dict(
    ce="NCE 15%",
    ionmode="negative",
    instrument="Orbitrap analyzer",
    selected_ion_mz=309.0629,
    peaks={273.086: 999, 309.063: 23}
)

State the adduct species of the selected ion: [M+Cl]-. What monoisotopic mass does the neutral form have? 274.0940. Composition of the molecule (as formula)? C15H15FN2S. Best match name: N-(4-fluorophenyl)-N'-(1-phenylethyl)thiourea. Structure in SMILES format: CC(NC(=S)Nc1ccc(F)cc1)c1ccccc1.
